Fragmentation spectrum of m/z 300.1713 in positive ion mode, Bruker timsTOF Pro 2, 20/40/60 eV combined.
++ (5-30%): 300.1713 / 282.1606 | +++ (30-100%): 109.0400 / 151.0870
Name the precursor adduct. [M+H]+
Which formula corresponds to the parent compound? C17H21N3O2
What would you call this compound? 1-[5-methyl-1-(propan-2-yl)-1H-pyrazole-3-carbonyl]-1,2,3,4-tetrahydroquinolin-8-ol
Structure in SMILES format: c1(O)cccc2c1N(C(=O)c1cc(C)n(C(C)C)n1)CCC2
